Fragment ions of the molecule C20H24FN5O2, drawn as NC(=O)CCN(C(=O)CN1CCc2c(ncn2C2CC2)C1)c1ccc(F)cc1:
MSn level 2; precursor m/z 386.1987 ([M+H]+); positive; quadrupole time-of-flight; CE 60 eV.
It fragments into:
135.0926 100
124.0562 70 C7H7FN+
94.0527 38
148.0562 31 C9H7FN+
176.1196 12
206.0605 10
166.0663 9 C9H9FNO+
80.0503 9
119.0610 8
91.0551 8
93.0580 8
81.0702 7
108.0813 6
147.0919 6 C9H11N2+
81.0451 6 C4H5N2+
120.0709 4
Collision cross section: 194.3
